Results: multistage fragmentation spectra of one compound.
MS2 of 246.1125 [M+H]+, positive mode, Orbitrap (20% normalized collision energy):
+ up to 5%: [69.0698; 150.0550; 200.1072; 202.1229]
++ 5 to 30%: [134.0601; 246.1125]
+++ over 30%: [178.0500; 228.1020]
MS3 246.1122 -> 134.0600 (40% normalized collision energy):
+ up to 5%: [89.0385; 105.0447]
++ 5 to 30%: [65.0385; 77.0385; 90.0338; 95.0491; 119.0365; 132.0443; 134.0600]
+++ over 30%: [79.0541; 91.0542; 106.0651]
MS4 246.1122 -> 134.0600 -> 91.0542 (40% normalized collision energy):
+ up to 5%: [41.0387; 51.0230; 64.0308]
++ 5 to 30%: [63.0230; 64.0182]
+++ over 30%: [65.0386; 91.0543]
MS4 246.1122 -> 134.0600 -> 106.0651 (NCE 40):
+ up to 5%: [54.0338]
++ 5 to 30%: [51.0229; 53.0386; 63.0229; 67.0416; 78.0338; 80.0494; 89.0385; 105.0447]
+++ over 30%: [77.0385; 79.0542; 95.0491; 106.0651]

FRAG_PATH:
C14H16NO3+ -(C6H8O2)-> C8H8NO+ -(CHNO)-> C7H7+
C14H16NO3+ -(C6H8O2)-> C8H8NO+ -(CO)-> C7H8N+
1. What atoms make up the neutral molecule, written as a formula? C14H15NO3
2. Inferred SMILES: Cc1ccc(NC(=O)C2CC=CC2)cc1C(=O)O
